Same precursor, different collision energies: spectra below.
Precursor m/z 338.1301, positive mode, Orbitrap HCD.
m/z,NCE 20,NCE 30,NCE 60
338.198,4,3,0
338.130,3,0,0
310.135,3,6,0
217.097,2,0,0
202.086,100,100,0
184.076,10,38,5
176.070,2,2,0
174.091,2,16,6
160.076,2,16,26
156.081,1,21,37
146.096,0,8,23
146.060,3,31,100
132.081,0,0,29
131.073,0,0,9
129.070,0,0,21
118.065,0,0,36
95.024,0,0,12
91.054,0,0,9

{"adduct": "[M+H]+", "fragments": "184.076 C12H10NO+; 174.091 C11H12NO+; 160.076 C10H10NO+; 156.081 C11H10N+; 146.096 C10H12N+; 146.060 C9H8NO+; 132.081 C9H10N+; 129.070 C10H9+", "formula": "C19H16FN3O2", "smiles": "O=C1Cc2cc(CCCc3nc(-c4ccc(F)cc4)no3)ccc2N1"}
